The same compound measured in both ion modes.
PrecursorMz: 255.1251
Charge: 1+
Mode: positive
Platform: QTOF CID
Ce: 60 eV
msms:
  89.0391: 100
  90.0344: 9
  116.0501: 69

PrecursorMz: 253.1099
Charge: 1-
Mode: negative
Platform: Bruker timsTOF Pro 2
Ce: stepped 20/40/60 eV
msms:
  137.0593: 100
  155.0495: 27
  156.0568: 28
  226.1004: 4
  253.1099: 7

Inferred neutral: 254.1178 from 255.1251 as [M+H]+, 254.1172 from 253.1099 as [M-H]-
- Identify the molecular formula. C14H14N4O
- What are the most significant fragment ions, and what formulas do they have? from the [M+H]+ precursor, 116.0501 C8H6N+; 89.0391 C7H5+
- Compound: 4-({[5-(cyclopropylmethyl)-1,3,4-oxadiazol-2-yl]amino}methyl)benzonitrile
- Suggested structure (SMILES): N#Cc1ccc(CNc2nnc(CC3CC3)o2)cc1
